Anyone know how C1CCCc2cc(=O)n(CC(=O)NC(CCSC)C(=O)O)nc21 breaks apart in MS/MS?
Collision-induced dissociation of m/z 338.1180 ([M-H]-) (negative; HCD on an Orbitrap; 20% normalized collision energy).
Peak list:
strong (>30%): 148.043 338.116
medium (5-30%): 46.995 126.019 149.071 163.086 174.022 290.113
weak (<5%): 159.058 191.081
